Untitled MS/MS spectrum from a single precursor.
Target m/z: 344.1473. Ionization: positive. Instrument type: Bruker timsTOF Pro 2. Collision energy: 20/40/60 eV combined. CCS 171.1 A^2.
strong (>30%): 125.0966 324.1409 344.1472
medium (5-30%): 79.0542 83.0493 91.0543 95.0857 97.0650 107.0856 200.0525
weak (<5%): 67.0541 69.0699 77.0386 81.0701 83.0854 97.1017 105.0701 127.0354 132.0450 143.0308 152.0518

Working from [M+H]+: M = 344.1473 - 1.0073 = 343.1400 Da.
formula_candidates=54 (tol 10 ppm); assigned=C17H20F3NO3; error=+1.4 ppm; rdbe=7
Interpretation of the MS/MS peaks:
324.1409 C17H20F2NO3+, loss of hydrogen fluoride (FH)
125.0966 C8H13O+, loss of C9H8F3NO2
107.0856 C8H11+, loss of C9H10F3NO3
97.0650 C6H9O+, loss of C11H12F3NO2
95.0857 C7H11+, loss of C10H10F3NO3
91.0543 C7H7+, loss of C10H14F3NO3
79.0542 C6H7+, loss of C11H14F3NO3
Portions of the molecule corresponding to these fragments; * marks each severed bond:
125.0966 *C1C2CCOC2C1(C)C
79.0542 *c1ccccc1*
Solution: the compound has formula C17H20F3NO3 and SMILES CC1(C)C(NC(=O)COc2ccccc2C(F)(F)F)C2CCOC21.
Remember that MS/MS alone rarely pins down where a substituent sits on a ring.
